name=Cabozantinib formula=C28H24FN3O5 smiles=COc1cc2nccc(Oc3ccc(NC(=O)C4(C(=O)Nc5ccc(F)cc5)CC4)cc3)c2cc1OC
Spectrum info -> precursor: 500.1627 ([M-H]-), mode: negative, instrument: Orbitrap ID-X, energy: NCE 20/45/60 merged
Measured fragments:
> 30 %: 178.0669 / 500.1609 | 5–30 %: 110.0408 / 280.0846 / 295.1077 / 363.1336 | ≤ 5 %: 78.0345 / 106.0294 / 107.0373 / 174.0557 / 176.0512 / 188.0714 / 265.0613 / 305.0933 / 307.0719 / 348.1096
